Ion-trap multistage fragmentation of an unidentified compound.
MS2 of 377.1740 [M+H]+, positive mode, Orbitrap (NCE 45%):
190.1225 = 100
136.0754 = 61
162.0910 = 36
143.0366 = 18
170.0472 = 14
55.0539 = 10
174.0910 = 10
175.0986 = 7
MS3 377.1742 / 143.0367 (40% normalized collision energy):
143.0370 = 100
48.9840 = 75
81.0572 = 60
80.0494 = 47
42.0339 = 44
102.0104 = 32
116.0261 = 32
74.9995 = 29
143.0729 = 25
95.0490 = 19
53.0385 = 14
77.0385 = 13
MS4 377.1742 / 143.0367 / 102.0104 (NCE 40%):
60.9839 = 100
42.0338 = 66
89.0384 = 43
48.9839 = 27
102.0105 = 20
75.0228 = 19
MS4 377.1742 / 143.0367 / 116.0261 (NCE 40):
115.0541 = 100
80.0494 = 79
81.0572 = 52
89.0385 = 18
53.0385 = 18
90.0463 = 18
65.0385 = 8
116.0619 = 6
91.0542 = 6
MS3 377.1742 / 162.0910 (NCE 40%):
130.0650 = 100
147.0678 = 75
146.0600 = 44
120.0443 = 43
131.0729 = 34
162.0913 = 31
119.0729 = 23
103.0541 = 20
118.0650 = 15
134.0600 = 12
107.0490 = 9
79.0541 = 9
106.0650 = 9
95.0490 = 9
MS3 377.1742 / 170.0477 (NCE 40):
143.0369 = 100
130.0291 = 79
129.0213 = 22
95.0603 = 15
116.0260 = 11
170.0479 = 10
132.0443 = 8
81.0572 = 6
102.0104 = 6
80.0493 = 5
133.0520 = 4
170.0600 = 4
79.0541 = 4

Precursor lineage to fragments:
C19H26ClN4O2+, minus C13H18N2O2 gives C6H8ClN2+, minus C2H3N gives C4H5ClN+
C19H26ClN4O2+, minus C13H18N2O2 gives C6H8ClN2+, minus CHN gives C5H7ClN+
C19H26ClN4O2+, minus C9H14ClN3O gives C10H12NO+
C19H26ClN4O2+, minus C12H17NO2 gives C7H9ClN3+
formula: C19H25ClN4O2
smiles: COc1ccccc1N1CCC(NC(=O)Cn2nc(C)c(Cl)c2C)CC1
